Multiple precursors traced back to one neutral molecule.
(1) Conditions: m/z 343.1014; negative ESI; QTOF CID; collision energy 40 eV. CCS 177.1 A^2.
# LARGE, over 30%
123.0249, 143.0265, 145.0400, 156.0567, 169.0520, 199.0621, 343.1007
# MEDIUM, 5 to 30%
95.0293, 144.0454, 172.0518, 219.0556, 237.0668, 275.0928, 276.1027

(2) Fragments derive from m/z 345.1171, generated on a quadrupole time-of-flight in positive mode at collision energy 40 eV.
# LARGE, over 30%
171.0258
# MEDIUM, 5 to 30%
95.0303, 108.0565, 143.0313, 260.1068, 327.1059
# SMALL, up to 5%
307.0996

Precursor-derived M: 344.1087 from 343.1014 as [M-H]-, 344.1098 from 345.1171 as [M+H]+.
Q: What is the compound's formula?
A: C17H14F2N4O2
Q: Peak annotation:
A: from the [M+H]+ precursor, 327.1059 C17H13F2N4O+, 171.0258 C8H5F2O2+, 143.0313 C7H5F2O+
Q: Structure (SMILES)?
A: Cn1cnnc1-c1ccccc1NC(=O)c1cccc(OC(F)F)c1
